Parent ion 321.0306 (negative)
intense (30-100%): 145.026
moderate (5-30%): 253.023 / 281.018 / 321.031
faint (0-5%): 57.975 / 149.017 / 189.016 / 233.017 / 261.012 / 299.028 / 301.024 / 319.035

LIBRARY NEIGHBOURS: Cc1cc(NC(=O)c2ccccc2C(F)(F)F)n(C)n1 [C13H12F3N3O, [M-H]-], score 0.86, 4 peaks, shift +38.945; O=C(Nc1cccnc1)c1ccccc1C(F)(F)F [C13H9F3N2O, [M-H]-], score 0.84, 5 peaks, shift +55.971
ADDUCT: [M-H]-
FORMULA: C15H9F3N2OS
PRECURSOR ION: C15H8F3N2OS-
FRAGMENTS: 281.018 C15H6FN2OS-; 253.023 C14H6FN2S-; 145.026 C7H4F3-
SMILES: O=C(Nc1nc2ccccc2s1)c1ccccc1C(F)(F)F
INSTRUMENT: Orbitrap ID-X
COLLISION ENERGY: NCE 45%
